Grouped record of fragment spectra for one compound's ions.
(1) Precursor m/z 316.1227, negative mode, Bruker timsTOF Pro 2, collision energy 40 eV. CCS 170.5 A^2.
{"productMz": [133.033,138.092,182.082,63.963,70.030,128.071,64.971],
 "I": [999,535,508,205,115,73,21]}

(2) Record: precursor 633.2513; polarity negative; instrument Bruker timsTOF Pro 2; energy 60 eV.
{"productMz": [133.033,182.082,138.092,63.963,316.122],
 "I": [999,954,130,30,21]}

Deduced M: 317.1300 from 316.1227 as [M-H]-, 317.1293 from 633.2513 as [2M-H]-.
- Formula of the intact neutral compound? C14H23NO5S
- Product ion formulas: from the [2M-H]- precursor, 182.082 C9H12NO3-; 138.092 C8H12NO-; 133.033 C5H9O2S-; 63.963 O2S-
- 2D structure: CC1(C(=O)O)CCN(C(=O)CCS(=O)(=O)C2CCCC2)C1
- Identified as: 1-[3-(cyclopentanesulfonyl)propanoyl]-3-methylpyrrolidine-3-carboxylic acid
